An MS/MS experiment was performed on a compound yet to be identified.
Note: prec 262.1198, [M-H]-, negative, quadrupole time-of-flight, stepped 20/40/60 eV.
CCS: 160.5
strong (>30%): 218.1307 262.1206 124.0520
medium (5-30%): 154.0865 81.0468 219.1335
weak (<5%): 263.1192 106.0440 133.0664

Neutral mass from [M-H]-: 262.1198 + 1.0073 = 263.1271 Da.
There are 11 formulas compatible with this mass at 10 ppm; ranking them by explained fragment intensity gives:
C13H17N3O3 +0.3 ppm, 92%
C7H18N7O2P +4.2 ppm, 92%
C10H18FN3O4 -4.0 ppm, 91%
C11H22NO4P -6.0 ppm, 91%
Fragment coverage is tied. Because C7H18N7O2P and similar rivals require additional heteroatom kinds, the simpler C13H17N3O3 is chosen (+0.3 ppm; RDBE 7).
Proposed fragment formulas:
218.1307 C12H16N3O-, loss of carbon dioxide (CO2)
154.0865 C8H12NO2-, loss of C5H4N2O
124.0520 C5H6N3O-, loss of C8H10O2
81.0468 C4H5N2-, loss of C9H11NO3
Substructure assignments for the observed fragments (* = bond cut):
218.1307 *C12CCCC1N(C(=O)c1c[nH]c(C)n1)CC2
154.0865 *N1CCC2(C(=O)O)CCCC12
124.0520 *N(*)C(=O)c1c[nH]c(C)n1
81.0468 *c1c[nH]c(C)n1
The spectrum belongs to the C13H17N3O3 compound C1CC2(C(=O)O)CCCC2N1C(=O)c1c[nH]c(C)n1.
